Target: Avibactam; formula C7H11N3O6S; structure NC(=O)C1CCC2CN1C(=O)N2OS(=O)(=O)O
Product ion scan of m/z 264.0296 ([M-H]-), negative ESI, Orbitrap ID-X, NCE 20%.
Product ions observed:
mz = np.array([79.957,95.952,96.960,264.029])
height = np.array([10,15,13,100])
ion = ["O3S-","O4S-","HO4S-","C7H10N3O6S-"]
